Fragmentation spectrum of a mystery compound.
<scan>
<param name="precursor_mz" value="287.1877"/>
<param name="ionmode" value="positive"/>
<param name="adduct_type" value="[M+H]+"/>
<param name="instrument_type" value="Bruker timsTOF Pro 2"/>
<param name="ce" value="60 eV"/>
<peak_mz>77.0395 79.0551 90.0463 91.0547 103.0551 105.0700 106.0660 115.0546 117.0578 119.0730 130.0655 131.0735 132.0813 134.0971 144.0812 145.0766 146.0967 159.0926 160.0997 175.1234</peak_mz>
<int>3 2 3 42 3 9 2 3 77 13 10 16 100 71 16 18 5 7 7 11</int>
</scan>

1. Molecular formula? C16H22N4O
2. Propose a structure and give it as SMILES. n1nc(C(C)C)oc1CN1CCN(C)c2ccccc2C1
